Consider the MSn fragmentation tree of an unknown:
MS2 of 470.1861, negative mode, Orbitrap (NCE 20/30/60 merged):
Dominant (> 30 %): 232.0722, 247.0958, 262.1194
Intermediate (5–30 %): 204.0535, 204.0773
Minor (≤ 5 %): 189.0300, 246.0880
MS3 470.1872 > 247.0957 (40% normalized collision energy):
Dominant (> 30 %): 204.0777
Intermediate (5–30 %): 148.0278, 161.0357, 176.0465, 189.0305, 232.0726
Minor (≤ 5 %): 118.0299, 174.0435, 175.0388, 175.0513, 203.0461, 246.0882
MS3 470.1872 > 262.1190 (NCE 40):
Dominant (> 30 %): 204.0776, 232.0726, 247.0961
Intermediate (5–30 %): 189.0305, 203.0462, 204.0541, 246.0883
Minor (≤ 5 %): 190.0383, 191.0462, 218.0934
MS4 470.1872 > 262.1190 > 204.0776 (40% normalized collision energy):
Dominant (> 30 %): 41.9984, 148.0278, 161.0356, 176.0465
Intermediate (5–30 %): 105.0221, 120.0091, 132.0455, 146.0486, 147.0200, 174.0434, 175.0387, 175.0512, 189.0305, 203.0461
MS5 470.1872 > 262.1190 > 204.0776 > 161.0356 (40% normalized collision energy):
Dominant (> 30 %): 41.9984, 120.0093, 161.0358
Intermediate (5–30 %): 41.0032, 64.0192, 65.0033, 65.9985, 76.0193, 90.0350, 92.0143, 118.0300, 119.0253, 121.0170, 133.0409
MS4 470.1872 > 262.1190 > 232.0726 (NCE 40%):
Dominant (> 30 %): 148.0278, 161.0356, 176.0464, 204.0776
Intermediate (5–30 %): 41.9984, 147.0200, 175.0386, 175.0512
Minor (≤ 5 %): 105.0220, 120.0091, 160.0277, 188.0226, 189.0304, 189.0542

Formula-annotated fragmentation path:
C23H28N5O4S- -(C11H15N2OS)-> C12H13N3O3-
C23H28N5O4S- -(C10H12N2OS)-> C13H16N3O3- -(C3H6O)-> C10H10N3O2- -(C2H5N)-> C8H5N2O2-
C23H28N5O4S- -(C10H12N2OS)-> C13H16N3O3- -(C2H6)-> C11H10N3O3-
Precursor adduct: [M-H]-
What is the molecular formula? C23H29N5O4S
Inferred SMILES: O=c1[nH]c(CN(CC)C(=O)NCCN2CCc3sccc3C2)nc2cc(OC)c(OC)cc12
